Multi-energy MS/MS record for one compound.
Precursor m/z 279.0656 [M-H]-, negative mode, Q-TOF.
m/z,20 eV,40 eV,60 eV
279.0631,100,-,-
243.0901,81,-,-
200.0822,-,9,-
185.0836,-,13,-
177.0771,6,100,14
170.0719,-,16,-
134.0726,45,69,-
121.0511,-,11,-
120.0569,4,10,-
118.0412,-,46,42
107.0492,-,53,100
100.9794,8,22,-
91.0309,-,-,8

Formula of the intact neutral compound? C12H13ClN4O2
Any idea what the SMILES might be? O=C(c1ccoc1Cl)N1CCCCC1c1nc[nH]n1
